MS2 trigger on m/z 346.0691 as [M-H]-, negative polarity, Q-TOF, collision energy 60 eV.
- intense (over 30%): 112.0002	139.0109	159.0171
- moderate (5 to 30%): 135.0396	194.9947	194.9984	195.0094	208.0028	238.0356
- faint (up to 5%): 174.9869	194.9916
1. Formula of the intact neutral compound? C13H13ClF3N5O
2. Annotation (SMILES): C(CNC(=O)Cn1cccn1)Nc1ncc(C(F)(F)F)cc1Cl
